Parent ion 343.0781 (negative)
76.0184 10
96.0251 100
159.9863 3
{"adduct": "[M-H]-", "candidate_formulas": "C9H21ClN6O2S2 (-0.6 ppm), C14H14F6O3 (+1.9 ppm), C17H17ClN4S (-2.5 ppm), C11H16ClF3N4O3 (-2.7 ppm), C14H17FN2O5S (+3.4 ppm); 102 CHNOPSFCl formulas within 10 ppm", "formula": "C14H17FN2O5S", "fragments": "96.0251 C5H3FN-; 76.0184 C5H2N-", "smiles": "O=C(O)C1C(C2CCCO2)CCN1S(=O)(=O)c1cncc(F)c1", "instrument": "Bruker timsTOF Pro 2", "collision_energy": "60 eV", "ccs": "184.7"}
